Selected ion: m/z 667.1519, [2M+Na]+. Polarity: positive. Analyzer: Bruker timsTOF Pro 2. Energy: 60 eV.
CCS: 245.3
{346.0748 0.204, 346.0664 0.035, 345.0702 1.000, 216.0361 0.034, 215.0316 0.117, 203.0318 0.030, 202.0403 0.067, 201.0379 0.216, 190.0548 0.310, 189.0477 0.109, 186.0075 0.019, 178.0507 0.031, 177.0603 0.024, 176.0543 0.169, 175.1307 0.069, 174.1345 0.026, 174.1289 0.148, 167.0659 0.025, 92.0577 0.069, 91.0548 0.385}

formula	C15H18N2O2S2
diagnostic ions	91.0548 = benzyl/tropylium
smiles	C1CCCN(S(=O)(=O)Cc2ccccc2)C1c1nccs1
